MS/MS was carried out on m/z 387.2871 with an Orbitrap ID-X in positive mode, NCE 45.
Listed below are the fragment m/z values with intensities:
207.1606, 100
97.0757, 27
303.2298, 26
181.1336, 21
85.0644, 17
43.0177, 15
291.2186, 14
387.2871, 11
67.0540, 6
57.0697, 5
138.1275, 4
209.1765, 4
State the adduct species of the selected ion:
[M+H]+
Determine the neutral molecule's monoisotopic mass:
386.2794
Provide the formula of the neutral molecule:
C21H34N6O
Anyone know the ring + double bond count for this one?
8
What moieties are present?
pyrrolidine, pyrazole
Which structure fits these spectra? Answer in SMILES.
Cc1cc(C)n(Cc2nnc(N3CCC(C(C)(C)C)C3)n2CC2CCCO2)n1
